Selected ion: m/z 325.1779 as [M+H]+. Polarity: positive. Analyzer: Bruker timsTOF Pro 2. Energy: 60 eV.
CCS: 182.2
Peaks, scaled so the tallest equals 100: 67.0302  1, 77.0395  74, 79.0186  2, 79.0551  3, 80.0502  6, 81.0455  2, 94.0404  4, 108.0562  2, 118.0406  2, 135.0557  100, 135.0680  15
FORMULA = C17H20N6O
GROUPS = amide, pyrazole, pyrimidine
SMILES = CC(C)(C)n1nc(C(=O)Nc2ccnc3ccnn23)cc1C1CC1
